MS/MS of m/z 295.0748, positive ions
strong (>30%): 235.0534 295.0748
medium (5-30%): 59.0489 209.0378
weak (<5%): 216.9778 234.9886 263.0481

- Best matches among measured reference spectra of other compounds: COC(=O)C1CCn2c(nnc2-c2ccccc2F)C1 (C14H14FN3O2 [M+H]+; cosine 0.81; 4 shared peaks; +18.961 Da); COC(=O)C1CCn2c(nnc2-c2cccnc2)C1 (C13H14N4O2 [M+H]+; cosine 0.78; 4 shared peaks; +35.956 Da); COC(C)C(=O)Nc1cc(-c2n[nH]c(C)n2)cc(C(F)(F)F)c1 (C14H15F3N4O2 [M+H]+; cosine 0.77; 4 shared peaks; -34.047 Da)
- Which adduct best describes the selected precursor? [M+H]+
- Formula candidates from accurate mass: C13H14N2O4S (+0.3 ppm), C13H20ClFS2 (-1.3 ppm), C16H10F4O (+2.5 ppm), C5H14Cl2F2N8 (-3.8 ppm), C7H17Cl2FN4O3 (+4.6 ppm); 28 CHNOPSFCl formulas within 5 ppm
- Molecular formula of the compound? C13H14N2O4S
- Assign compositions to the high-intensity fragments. 263.0481 C12H11N2O3S+; 235.0534 C11H11N2O2S+; 209.0378 C9H9N2O2S+; 59.0489 C3H7O+
- Proposed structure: c12cc3c(cc1sc(NC(=O)C(C)OC)n2)OCCO3
- Instrument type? Orbitrap ID-X
- Which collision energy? NCE 20%
